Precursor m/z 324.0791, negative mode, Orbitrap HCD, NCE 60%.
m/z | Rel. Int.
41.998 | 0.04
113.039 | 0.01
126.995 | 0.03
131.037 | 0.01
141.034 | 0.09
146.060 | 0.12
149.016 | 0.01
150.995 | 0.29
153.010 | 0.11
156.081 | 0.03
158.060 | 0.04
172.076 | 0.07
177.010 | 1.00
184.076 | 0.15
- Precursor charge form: [M-H]-
- Give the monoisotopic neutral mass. 325.0870
- what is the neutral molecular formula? C19H16ClNO2
- Contained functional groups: amide, benzene ring, aryl chloride
- Suggested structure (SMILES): Cc1cccc(C)c1NC(=O)C1=Cc2cc(Cl)ccc2OC=C1
